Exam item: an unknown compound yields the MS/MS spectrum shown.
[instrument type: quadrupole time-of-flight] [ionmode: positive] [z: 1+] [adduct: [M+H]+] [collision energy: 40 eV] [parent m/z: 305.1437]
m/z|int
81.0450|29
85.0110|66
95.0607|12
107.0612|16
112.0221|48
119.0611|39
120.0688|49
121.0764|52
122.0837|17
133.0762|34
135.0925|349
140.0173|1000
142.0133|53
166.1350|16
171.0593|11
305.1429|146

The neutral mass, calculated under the [M+H]+ assumption, is 305.1437 - 1.0073 = 304.1364 Da.
Exam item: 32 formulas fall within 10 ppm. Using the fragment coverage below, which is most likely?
C12H21FN4O2S -1.6 ppm, 100%
C15H20N4OS +2.1 ppm, 97%
C13H25N2O2PS -3.3 ppm, 97%
C12H18F2N4O3 +5.7 ppm, 93%
C12H24N4OS2 -9.0 ppm, 93%
Fragment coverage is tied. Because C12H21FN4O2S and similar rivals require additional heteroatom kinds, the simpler C15H20N4OS is chosen (+2.1 ppm; RDBE 8).
MS2 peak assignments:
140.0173 C6H6NOS+, loss of C9H15N3
135.0925 C8H11N2+, loss of C7H10N2OS
133.0762 C8H9N2+, loss of C7H12N2OS
121.0764 C7H9N2+, loss of C8H12N2OS
120.0688 C7H8N2+, loss of C8H13N2OS
119.0611 C7H7N2+, loss of C8H14N2OS
112.0221 C5H6NS+, loss of C10H15N3O
For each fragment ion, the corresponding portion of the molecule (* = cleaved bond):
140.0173 *C(=O)c1scnc1CC
135.0925 *CC1CCc2nccn2C1
133.0762 *CC1CCc2nccn2C1
121.0764 *C1CCc2nccn2C1
The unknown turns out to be 4-ethyl-N-({5H,6H,7H,8H-imidazo[1,2-a]pyridin-6-yl}methyl)-N-methyl-1,3-thiazole-5-carboxamide; its formula is C15H20N4OS and its SMILES is c1(C(=O)N(C)CC2CCc3nccn3C2)scnc1CC.
